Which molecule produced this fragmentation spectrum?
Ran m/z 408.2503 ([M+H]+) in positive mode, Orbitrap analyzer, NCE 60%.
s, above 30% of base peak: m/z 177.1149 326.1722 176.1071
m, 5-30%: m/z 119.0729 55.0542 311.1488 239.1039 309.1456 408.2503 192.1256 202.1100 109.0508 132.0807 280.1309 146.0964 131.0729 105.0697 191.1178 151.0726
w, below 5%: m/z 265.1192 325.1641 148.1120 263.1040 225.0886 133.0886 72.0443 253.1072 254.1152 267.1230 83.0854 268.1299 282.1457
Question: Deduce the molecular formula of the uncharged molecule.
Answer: C22H29N7O
Question: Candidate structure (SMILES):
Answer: Cc1cc(N2CCOCC2)ccc1Nc1nc(NC2CCCCC2)c2[nH]cnc2n1
